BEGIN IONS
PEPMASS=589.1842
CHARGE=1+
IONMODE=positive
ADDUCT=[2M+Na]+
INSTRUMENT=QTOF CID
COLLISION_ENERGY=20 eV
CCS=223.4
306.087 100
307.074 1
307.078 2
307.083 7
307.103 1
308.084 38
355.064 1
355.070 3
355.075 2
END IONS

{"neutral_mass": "283.0975", "formula": "C14H18ClNO3", "rdbe": "6"}
